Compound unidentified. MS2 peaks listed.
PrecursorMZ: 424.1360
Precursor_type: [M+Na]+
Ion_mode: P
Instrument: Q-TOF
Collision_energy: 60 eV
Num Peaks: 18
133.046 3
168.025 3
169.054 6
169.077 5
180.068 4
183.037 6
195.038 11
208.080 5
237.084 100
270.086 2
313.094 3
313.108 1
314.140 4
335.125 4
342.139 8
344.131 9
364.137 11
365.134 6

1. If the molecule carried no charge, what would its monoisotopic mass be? 401.1463
2. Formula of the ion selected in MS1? C20H18F3N5NaO+
3. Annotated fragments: 314.140 C19H16N5+; 237.084 C12H11F2N2O+; 195.038 C9H5F2N2O+; 183.037 C8H5F2N2O+; 169.077 C11H9N2+
4. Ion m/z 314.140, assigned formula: C19H16N5+
5. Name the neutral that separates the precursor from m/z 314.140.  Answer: CH2F3NaO
6. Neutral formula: C20H18F3N5O
7. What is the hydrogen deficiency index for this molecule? 13
8. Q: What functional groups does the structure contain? amide; aniline nitrogen; benzene ring; pyrrolidine; trifluoromethyl
9. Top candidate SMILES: O=C(Nc1cc(C(F)(F)F)ccc1N1CCCC1)c1ncn(-c2ccccc2)n1
10. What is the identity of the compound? 1-phenyl-N-[2-(pyrrolidin-1-yl)-5-(trifluoromethyl)phenyl]-1H-1,2,4-triazole-3-carboxamide
